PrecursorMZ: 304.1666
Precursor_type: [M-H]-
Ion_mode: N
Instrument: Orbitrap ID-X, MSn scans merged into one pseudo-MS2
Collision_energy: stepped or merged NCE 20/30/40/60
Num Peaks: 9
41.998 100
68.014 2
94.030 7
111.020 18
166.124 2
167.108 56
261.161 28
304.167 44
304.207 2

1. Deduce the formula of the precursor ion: C16H22N3O3-
2. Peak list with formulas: 111.020 C4H3N2O2-, 94.030 C5H4NO-, 41.998 CNO-
3. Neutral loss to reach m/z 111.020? C12H19NO
4. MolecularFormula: C16H23N3O3
5. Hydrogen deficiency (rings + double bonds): 7
6. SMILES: C1CCCCC1C1CC1C(=O)NCCn1ccc(=O)[nH]c1=O
